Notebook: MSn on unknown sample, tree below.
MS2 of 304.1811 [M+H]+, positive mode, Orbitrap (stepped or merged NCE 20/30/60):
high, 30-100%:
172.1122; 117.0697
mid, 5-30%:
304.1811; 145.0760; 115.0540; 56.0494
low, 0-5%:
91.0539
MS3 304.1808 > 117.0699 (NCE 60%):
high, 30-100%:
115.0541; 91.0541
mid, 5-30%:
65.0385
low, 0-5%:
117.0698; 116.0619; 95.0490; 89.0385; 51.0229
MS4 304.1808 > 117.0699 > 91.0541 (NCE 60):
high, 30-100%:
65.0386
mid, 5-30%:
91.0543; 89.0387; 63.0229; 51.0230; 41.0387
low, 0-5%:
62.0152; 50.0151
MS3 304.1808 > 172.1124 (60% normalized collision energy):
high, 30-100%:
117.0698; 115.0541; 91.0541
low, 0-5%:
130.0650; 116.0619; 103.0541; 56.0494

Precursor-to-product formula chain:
C20H22N3+ -(C11H13N3)-> C9H9+ -(C2H2)-> C7H7+
C20H22N3+ -(C8H8N2)-> C12H14N+
Q: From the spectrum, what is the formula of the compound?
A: C20H21N3
Q: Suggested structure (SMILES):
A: Cc1nc2ccccc2n1C1CN(C2Cc3ccccc3C2)C1
